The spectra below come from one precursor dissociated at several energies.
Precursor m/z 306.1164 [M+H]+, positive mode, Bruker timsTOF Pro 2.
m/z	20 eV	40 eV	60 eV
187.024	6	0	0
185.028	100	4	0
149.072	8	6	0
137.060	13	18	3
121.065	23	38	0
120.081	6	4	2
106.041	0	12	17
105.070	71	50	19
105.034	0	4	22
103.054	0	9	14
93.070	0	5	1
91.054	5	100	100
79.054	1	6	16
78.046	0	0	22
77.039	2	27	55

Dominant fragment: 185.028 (C8H9O3S+) at low energy, 91.054 (C7H7+) at high energy.
{"fragments": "185.028 C8H9O3S+, 121.065 C8H9O+, 106.041 C7H6O+, 105.070 C8H9+, 105.034 C7H5O+, 103.054 C8H7+, 91.054 C7H7+, 79.054 C6H7+", "formula": "C16H19NO3S", "smiles": "c1ccccc1CCNS(=O)(=O)c1ccc(OC)c(C)c1", "name": "4-methoxy-3-methyl-N-(2-phenylethyl)benzene-1-sulfonamide"}
